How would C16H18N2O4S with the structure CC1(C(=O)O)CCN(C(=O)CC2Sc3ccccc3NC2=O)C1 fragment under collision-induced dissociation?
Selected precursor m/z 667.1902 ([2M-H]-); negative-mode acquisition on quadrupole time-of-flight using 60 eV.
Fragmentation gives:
{124.0226, 28}
{128.0720, 100}
{134.0073, 12}
{160.0227, 73}
{204.0124, 41}
